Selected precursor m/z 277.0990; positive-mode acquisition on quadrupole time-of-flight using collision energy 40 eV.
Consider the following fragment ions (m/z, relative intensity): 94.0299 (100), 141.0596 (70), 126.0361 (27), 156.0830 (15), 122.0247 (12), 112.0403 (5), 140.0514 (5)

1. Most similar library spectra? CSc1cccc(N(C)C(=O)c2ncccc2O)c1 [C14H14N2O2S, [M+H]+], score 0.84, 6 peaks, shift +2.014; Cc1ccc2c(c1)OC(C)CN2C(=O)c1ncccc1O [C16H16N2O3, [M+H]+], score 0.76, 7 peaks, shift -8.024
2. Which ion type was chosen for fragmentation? [M+H]+
3. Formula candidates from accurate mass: C7H13FN8OS (+0.1 ppm), C14H13FN2O3 (+2.5 ppm), C10H17F4O2P (+5.4 ppm); 38 CHNOPSFCl formulas within 10 ppm
4. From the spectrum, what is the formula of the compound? C14H13FN2O3
5. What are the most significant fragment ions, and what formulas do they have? 156.0830 C8H11FNO+, 141.0596 C7H8FNO+, 140.0514 C7H7FNO+
6. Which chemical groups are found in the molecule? amide, methoxy, benzene ring, pyridine, aryl fluoride
7. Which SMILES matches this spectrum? COc1ccc(N(C)C(=O)c2ncccc2O)cc1F
